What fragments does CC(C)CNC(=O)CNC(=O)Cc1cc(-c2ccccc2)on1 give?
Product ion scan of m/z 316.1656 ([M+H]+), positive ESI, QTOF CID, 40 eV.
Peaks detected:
> 30 %: 186.0556
5–30 %: 74.0964	103.0544	105.0341	130.0656	131.1186	158.0606
≤ 5 %: 77.0385	131.0496
